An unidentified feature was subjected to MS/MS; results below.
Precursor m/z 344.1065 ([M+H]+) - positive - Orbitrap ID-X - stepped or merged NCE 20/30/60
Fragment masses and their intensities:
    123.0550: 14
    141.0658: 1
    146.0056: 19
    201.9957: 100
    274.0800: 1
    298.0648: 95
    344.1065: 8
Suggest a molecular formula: C17H17N3O3S. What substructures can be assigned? ester; amide; benzene ring; thiophene; pyrazole. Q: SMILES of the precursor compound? CCOC(=O)c1c(NC(=O)c2c(C)cnn2C)sc2ccccc12.
